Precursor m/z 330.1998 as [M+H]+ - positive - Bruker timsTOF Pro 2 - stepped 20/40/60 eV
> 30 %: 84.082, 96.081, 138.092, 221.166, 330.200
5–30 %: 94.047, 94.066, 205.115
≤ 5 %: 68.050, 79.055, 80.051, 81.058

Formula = C16H25F2N3O2
Smiles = CC(C)(C)c1cnc(CN2CCCCC2C(=O)NCC(F)F)o1
